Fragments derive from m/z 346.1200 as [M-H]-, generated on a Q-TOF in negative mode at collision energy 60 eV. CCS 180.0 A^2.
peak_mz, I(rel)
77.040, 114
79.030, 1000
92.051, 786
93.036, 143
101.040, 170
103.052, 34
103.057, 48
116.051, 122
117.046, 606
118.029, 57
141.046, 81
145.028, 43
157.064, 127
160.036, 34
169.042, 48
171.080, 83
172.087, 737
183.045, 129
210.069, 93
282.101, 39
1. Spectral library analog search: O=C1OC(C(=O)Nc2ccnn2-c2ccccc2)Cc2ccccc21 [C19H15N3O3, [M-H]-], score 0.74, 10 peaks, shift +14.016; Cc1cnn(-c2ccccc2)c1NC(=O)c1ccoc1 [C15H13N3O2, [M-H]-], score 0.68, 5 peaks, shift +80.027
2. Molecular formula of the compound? C20H17N3O3
3. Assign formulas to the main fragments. 116.051 C8H6N-, 101.040 C8H5-, 93.036 C6H5O-, 79.030 C4H3N2-, 77.040 C6H5-
4. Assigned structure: Cc1cnn(-c2ccccc2)c1NC(=O)C1Cc2ccccc2C(=O)O1
5. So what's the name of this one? N-(4-methyl-1-phenyl-1H-pyrazol-5-yl)-1-oxo-3,4-dihydro-1H-2-benzopyran-3-carboxamide
